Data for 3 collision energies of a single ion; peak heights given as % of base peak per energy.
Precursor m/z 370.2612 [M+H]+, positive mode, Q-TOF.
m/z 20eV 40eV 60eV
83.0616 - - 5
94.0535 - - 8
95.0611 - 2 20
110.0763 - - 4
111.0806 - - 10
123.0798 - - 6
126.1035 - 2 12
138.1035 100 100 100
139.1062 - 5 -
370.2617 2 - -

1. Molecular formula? C21H31N5O
2. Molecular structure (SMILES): CN(C)c1ncc(CNC2CCN(C(=O)CCc3ccccc3)CC2)n1C
